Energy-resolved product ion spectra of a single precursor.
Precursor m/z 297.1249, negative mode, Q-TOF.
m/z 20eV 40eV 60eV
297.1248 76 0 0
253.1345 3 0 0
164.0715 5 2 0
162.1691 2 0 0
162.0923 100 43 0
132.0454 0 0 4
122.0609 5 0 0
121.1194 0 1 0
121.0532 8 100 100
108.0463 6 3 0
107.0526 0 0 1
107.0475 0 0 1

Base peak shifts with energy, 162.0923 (C10H12NO-) first, then 121.0532 (C7H7NO-) at the top of the ramp.
- PRECURSOR_TYPE: [M-H]-
- Fragment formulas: 162.0923 C10H12NO-, 121.0532 C7H7NO-
- Neutral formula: C17H18N2O3
- Enter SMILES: Cc1ccc2c(c1)N(C(=O)c1c[nH]c(C)cc1=O)CC(C)O2
